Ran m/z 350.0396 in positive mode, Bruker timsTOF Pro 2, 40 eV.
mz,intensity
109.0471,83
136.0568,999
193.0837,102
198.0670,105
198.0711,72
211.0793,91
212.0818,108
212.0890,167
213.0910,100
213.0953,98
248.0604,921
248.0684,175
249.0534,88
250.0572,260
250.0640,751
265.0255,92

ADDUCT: [M+Na]+
CANDIDATE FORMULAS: C15H15ClFNO2S (+2.4 ppm), C15H9N3O6 (+3.8 ppm), C10H15FNO8P (-4.7 ppm), C11H13F4N3S2 (+5.1 ppm), C9H15F5NO2PS (+6.9 ppm); 89 CHNOPSFCl formulas within 10 ppm
FORMULA: C15H15ClFNO2S
PRECURSOR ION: C15H15ClFNNaO2S+
SMILES: c1cc(F)cc(CS(C)(=O)=O)c1NCc1ccccc1Cl
